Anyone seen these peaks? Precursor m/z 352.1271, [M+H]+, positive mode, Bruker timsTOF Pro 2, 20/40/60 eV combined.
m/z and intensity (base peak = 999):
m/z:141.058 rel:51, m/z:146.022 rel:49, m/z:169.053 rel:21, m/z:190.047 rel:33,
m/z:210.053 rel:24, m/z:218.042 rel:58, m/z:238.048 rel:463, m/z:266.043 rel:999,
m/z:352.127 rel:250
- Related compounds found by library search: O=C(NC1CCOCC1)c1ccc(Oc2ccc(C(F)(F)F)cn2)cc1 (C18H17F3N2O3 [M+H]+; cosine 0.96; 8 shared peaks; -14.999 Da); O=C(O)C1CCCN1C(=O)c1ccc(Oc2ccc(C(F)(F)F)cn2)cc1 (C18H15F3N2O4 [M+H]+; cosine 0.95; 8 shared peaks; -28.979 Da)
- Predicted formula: C17H16F3N3O2
- Assigned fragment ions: 266.043 C13H7F3NO2+, 238.048 C12H7F3NO+, 146.022 C6H3F3N+
- Predicted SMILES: NC1CCN(C(=O)c2ccc(Oc3ccc(C(F)(F)F)cn3)cc2)C1
